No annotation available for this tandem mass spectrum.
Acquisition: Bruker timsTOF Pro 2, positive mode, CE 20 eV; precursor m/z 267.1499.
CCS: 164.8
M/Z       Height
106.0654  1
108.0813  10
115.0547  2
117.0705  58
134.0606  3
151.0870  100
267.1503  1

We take [M+H]+, so the intact neutral weighs 267.1499 - 1.0073 = 266.1426 Da.
At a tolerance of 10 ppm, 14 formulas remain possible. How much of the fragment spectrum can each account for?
C14H19FN2O2 -1.6 ppm, 100%
C17H18N2O +2.7 ppm, 100%
C14H22N2OS -10.0 ppm, 100%
Equal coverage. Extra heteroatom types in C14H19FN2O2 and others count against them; C17H18N2O stands (+2.7 ppm, RDBE 10).
Major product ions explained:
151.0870 C8H11N2O+, loss of C9H8
134.0606 C8H8NO+, loss of C9H11N
117.0705 C9H9+, loss of C8H10N2O
108.0813 C7H10N+, loss of C10H9NO
Give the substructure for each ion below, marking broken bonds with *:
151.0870 *NC(=O)Nc1ccc(C)cc1
134.0606 *C(=O)Nc1ccc(C)cc1
117.0705 *C1CCc2ccccc21
108.0813 *Nc1ccc(C)cc1
The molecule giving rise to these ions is c1ccc2c(c1)CCC2NC(=O)Nc1ccc(C)cc1 (C17H18N2O).
